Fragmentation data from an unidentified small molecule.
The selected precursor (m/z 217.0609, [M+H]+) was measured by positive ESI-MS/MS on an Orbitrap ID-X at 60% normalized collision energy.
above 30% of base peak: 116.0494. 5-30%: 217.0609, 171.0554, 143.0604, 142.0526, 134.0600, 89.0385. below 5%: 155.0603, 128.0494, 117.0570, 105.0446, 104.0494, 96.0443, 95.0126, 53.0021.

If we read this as [M+H]+, the neutral should be 217.0609 - 1.0073 = 216.0536 Da.
Of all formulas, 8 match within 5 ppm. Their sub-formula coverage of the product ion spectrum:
C11H8N2O3 +0.6 ppm, 100%
C9H10F2N2S +1.6 ppm, 64%
C8H12ClF3O +3.5 ppm, 0%
C6H9ClN6O +4.6 ppm, 2%
C8H9FN2O4 -4.7 ppm, 20%
Evidence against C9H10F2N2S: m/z 171.0554 is matched only by C10H7N2O+ from C11H8N2O3.
The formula C11H8N2O3 best accounts for the observed fragments, at +0.6 ppm and RDBE 9.
Fragment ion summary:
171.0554 C10H7N2O+, loss of formic acid (or H2O + CO) (CH2O2)
143.0604 C9H7N2+, loss of C2H2O3
142.0526 C9H6N2+, loss of C2H3O3
For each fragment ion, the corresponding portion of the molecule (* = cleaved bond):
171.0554 *c1ccc(-c2ccccn2)[nH]c1=O
Assigned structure O=C(O)c1ccc(-c2ccccn2)[nH]c1=O; molecular formula C11H8N2O3.
